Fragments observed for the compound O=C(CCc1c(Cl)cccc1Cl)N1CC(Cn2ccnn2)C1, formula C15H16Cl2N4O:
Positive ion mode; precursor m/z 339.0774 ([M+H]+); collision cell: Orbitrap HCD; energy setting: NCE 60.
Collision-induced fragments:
- 30-100%: 137.0152 [C8H6Cl+], 158.9763 [C7H5Cl2+], 172.9920 [C8H7Cl2+]
- 5-30%: 56.0494 [C3H6N+], 70.0398 [C2H4N3+], 70.0650 [C4H8N+], 102.0462 [C8H6+], 122.0710 [C6H8N3+], 140.0818, 182.0368 [C9H9ClNO+], 206.0733 [C12H13ClN+], 242.0136 [C11H10Cl2NO+]
